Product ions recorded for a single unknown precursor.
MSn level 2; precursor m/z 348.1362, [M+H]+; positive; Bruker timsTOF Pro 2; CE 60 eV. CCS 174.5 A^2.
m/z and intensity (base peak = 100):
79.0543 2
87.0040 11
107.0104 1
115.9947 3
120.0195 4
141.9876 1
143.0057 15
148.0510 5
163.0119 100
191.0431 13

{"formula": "C15H20F3N3OS", "smiles": "CCn1cc(C(=O)N2CCSC3CCCCC32)c(C(F)(F)F)n1", "name": "4-[1-ethyl-3-(trifluoromethyl)-1H-pyrazole-4-carbonyl]-octahydro-2H-1,4-benzothiazine"}
